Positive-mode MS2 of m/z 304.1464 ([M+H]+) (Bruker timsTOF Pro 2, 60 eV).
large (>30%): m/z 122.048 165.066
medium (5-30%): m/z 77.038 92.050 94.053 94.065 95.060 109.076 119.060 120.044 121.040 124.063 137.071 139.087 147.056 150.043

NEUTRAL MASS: 303.1383
FORMULA: C16H18FN3O2
SMILES: c1c(NC(=O)NCCc2ccccc2F)c(C)cc(=O)n1C
